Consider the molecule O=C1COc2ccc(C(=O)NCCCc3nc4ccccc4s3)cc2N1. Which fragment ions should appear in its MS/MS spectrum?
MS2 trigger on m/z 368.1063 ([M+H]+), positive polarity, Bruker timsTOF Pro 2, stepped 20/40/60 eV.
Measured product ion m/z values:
masses = [78.034,92.050,105.034,106.029,120.045,148.040,176.035,350.097,368.107];
heights = [3,5,3,10,3,26,100,4,41];
ann = ["C5H4N+","C6H6N+","C7H5O+","C6H4NO+","C7H6NO+","C8H6NO2+","C9H6NO3+","C19H16N3O2S+","C19H18N3O3S+"]
Collision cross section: 190.7
